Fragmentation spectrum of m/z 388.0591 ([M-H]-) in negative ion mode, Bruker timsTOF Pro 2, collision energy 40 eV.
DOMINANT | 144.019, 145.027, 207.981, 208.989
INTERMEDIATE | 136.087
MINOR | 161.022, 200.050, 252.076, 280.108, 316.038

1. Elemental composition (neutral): C15H14F3N3O4S
2. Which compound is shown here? 4-({4H,5H,6H,7H-pyrazolo[1,5-a]pyridin-2-yl}sulfamoyl)-2-(trifluoromethyl)benzoic acid
3. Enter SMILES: O=C(O)c1ccc(S(=O)(=O)Nc2cc3n(n2)CCCC3)cc1C(F)(F)F
